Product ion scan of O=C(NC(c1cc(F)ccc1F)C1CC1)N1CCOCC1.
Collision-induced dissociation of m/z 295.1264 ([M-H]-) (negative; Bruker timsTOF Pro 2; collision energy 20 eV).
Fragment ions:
113.0213 [1.00] C6H3F2-,
208.0559 [0.39],
295.1233 [0.22],
93.0137 [0.09] C6H2F-,
160.0576 [0.08],
189.0526 [0.06],
189.0594 [0.06] C11H8FNO-
